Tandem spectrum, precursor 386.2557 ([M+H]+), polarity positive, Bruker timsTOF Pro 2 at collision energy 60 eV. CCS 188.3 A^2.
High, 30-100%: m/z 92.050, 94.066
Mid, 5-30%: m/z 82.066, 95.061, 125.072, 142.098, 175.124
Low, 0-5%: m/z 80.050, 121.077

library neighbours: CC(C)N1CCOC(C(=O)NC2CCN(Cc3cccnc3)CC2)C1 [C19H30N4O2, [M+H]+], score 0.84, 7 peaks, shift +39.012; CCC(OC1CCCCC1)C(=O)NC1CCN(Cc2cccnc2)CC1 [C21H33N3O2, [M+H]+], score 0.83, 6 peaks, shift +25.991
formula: C21H31N5O2
fragments: 94.066 C6H8N+, 92.050 C6H6N+, 82.066 C5H8N+
rdbe: 9
smiles: CC(C)C(=O)N1CCC2C(C1)NC(=O)N2C1CCN(Cc2cccnc2)CC1
